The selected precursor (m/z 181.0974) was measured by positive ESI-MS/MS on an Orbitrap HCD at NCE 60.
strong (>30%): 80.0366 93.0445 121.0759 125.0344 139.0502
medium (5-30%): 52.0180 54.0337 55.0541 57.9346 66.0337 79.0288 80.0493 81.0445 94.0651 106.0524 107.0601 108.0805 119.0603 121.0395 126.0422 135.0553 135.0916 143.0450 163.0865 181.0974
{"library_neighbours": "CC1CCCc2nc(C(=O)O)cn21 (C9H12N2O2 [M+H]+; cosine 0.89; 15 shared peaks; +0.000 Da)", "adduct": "[M+H]+", "candidate_formulas": "C9H12N2O2 (+1.4 ppm), C6H13FN2O3 (-5.0 ppm)", "formula": "C9H12N2O2", "precursor_ion": "C9H13N2O2+", "smiles": "C1(C)CCCc2ncc(C(=O)O)n21"}
